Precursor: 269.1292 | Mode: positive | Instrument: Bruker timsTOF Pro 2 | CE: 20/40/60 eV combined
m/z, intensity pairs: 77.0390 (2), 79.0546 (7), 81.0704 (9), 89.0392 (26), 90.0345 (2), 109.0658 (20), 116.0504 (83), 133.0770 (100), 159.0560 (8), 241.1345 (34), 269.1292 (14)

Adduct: [M+H]+
Formula: C16H16N2O2
Smiles: N#Cc1ccccc1CN1C(=O)CC2(CCCC2)C1=O
